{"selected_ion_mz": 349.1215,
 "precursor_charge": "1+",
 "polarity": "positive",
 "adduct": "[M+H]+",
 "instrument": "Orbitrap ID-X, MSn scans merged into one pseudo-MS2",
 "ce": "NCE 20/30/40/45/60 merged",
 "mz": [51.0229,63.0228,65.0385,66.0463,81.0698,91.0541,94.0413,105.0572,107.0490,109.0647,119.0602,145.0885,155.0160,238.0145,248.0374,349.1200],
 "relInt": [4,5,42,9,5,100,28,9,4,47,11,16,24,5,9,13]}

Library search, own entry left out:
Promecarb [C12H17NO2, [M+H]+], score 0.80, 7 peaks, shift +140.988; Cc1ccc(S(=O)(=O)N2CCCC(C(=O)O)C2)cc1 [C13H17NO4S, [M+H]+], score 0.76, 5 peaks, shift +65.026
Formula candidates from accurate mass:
C17H20N2O4S (-0.4 ppm), C13H23ClF2O6 (-2.6 ppm), C11H26Cl2N4O2S (-3.2 ppm); 48 CHNOPSFCl formulas within 5 ppm
Provide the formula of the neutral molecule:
C17H20N2O4S
Precursor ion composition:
C17H21N2O4S+
Main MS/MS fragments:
155.0160 C7H7O2S+; 119.0602 C7H7N2+; 94.0413 C6H6O+; 91.0541 C7H7+; 65.0385 C5H5+
Q: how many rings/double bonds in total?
9
Structure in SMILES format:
c1(S(=O)(=O)n2ccc(C(=O)N3CCC(CO)C3)c2)ccc(C)cc1
